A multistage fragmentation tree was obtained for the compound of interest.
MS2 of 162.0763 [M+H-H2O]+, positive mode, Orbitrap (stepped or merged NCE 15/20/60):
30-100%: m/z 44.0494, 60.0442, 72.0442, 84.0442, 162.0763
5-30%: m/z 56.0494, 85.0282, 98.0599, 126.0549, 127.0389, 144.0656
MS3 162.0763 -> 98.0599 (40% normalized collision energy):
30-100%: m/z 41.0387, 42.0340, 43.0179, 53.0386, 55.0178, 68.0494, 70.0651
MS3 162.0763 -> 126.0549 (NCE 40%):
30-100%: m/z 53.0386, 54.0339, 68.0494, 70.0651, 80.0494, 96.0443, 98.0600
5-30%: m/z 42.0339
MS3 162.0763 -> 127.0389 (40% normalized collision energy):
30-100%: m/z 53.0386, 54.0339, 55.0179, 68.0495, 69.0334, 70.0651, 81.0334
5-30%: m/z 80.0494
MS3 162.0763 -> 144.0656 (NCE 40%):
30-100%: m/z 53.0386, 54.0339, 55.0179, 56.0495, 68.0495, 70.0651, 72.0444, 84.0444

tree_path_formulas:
C6H12NO4+ -(CH4O3)-> C5H8NO+
C6H12NO4+ -(H4O2)-> C6H8NO2+
C6H12NO4+ -(H5NO)-> C6H7O3+
C6H12NO4+ -(H2O)-> C6H10NO3+
Q: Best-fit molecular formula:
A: C6H13NO5
Q: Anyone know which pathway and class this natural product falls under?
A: Carbohydrates > Aminosugars and aminoglycosides > Aminosugars
Q: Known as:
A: 2-Amino-2-Deoxy-D-Glucopyranose
Q: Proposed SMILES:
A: NC1C(O)OC(CO)C(O)C1O
Q: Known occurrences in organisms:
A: Escherichia coli
